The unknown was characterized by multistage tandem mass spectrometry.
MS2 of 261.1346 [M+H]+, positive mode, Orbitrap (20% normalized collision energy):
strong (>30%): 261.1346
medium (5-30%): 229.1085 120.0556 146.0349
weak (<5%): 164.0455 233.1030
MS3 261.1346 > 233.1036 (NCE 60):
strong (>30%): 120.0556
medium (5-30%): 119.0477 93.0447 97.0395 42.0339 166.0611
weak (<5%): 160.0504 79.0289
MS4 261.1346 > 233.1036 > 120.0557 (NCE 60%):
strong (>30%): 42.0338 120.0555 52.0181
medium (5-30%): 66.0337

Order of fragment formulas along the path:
C13H17N4O2+ -(C2H4)-> C11H13N4O2+ -(C5H7NO2)-> C6H6N3+
Q: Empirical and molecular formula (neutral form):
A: C13H16N4O2
Q: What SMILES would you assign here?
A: COC1(CNC(=O)c2cnc3cccnn23)CCC1
